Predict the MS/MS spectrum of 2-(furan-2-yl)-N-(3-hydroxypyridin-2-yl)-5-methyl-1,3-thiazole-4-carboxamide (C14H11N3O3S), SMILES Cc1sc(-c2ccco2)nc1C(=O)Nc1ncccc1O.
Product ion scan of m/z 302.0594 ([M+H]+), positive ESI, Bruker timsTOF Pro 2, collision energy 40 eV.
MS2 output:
- High [over 30%]: 122.990 164.017 192.012
- Mid [5 to 30%]: 70.995 94.029 138.037 166.032 194.008
